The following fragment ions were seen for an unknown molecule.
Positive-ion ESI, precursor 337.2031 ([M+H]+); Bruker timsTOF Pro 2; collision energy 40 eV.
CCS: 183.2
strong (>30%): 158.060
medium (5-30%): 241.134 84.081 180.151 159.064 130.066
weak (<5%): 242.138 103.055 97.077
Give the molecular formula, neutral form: C20H24N4O. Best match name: 3-{2-[(3,5-dimethyl-1H-pyrazol-1-yl)methyl]pyrrolidine-1-carbonyl}-2-methyl-1H-indole. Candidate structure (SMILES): c1cccc2[nH]c(C)c(C(=O)N3CCCC3Cn3nc(C)cc3C)c12.
